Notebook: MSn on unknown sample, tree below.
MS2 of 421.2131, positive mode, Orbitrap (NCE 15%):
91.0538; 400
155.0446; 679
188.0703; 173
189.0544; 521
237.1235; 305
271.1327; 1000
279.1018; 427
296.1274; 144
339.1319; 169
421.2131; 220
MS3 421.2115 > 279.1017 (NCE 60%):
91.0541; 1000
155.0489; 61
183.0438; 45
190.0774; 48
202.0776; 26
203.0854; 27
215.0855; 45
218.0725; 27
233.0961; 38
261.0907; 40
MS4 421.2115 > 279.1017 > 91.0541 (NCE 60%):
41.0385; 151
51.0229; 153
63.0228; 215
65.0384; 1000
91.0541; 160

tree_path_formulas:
C25H29N2O4+ -(C7H14N2O)-> C18H15O3+ -(C11H8O3)-> C7H7+
adduct: [M+H]+
formula: C25H28N2O4
smiles: CC1=C(C(=O)OC2CCCC2C)C(c2ccccc2OCc2ccccc2)NC(=O)N1
